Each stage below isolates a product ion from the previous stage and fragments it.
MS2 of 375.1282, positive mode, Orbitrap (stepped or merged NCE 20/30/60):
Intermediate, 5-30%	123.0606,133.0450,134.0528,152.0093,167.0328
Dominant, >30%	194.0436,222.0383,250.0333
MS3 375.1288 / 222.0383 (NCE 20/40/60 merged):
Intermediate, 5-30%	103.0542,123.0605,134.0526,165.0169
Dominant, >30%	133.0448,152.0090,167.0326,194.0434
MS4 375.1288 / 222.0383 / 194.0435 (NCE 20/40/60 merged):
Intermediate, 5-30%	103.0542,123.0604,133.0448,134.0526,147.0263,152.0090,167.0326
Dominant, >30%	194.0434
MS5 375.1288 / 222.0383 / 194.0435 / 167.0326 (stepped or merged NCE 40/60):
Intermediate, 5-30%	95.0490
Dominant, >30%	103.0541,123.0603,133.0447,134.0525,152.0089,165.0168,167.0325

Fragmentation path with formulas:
C18H20FN4O2S+, minus C7H11N3O gives C11H9FNOS+, minus CO gives C10H9FNS+, minus CHN gives C9H8FS+
Fragmented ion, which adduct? [M+H]+
Formula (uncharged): C18H19FN4O2S
Molecular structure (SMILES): CCc1nn(C)cc1NC(=O)Cn1c(-c2ccc(F)cc2)c(C)sc1=O
